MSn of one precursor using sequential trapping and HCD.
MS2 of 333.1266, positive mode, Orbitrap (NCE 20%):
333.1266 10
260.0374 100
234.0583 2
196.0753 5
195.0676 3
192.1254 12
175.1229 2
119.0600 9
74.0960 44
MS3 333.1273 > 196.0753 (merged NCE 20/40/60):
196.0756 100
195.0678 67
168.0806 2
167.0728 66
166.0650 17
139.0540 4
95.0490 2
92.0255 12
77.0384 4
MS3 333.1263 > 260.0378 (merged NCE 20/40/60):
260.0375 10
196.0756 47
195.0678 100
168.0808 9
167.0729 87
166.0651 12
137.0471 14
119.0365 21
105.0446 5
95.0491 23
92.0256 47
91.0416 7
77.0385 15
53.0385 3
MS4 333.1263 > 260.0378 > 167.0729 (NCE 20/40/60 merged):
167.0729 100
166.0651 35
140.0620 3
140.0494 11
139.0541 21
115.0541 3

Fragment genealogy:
C17H21N2O3S+ -(C4H11N)-> C13H10NO3S+
1. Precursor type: [M+H]+
2. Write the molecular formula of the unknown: C17H20N2O3S
3. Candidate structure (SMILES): CCC(C)NC(=O)c1ccccc1NS(=O)(=O)c1ccccc1
